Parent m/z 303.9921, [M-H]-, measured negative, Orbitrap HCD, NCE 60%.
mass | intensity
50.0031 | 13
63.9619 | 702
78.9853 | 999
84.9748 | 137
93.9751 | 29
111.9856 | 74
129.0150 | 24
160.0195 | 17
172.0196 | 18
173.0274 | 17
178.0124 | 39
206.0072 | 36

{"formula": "C11H9F2NO3S2", "smiles": "CS(=O)(=O)Nc1sccc1Oc1ccc(F)cc1F"}
